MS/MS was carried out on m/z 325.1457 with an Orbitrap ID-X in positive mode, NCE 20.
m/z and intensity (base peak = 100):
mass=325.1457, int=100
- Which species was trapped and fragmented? [M+H]+
- Assigned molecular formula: C18H17FN4O
- Structure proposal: Cc1cccc(Nc2nc(=O)c(Cc3ccc(F)cc3)n[nH]2)c1C
